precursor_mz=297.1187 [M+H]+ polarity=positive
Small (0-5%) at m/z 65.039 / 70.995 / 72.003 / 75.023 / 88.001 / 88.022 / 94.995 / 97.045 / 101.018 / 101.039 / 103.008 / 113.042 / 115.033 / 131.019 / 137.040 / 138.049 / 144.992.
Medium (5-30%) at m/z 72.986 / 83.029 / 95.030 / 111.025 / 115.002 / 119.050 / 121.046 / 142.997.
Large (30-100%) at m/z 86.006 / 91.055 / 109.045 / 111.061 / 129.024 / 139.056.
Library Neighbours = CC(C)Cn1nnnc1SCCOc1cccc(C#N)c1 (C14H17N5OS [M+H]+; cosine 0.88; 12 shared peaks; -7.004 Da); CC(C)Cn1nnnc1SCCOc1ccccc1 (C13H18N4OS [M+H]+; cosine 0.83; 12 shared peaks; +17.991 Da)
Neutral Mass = 296.1107
Candidate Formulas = C12H16N4O5 (-2.2 ppm), C13H17FN4OS (+2.4 ppm), C13H14F2N4O2 (+9.9 ppm); 34 CHNOPSFCl formulas within 10 ppm
Formula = C13H17FN4OS
Fragments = 139.056 C8H8FO+; 121.046 C8H6F+; 119.050 C8H7O+; 111.061 C7H8F+; 111.025 C6H4FO+; 109.045 C7H6F+; 95.030 C6H4F+; 91.055 C7H7+
Name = 5-{[2-(2-fluorophenoxy)ethyl]sulfanyl}-1-(2-methylpropyl)-1H-1,2,3,4-tetrazole
Smiles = n1nc(SCCOc2ccccc2F)n(CC(C)C)n1
Instrument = Bruker timsTOF Pro 2
Collision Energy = 40 eV
Ccs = 163.5
